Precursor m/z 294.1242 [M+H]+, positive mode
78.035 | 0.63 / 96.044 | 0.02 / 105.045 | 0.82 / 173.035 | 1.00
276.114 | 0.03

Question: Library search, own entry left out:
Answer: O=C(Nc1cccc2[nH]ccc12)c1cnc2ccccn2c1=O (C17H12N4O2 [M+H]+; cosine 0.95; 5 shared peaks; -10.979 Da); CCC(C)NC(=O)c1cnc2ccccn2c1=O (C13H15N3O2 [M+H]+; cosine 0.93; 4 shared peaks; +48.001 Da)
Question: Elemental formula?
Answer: C17H15N3O2
Question: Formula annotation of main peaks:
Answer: 173.035 C9H5N2O2+
Question: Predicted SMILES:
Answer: c1cccc2ncc(C(=O)Nc3cc(C)ccc3C)c(=O)n12
Question: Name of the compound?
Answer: N-(2,5-dimethylphenyl)-4-oxo-4H-pyrido[1,2-a]pyrimidine-3-carboxamide
Question: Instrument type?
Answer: Bruker timsTOF Pro 2
Question: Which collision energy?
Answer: 40 eV
Question: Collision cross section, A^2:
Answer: 166.7
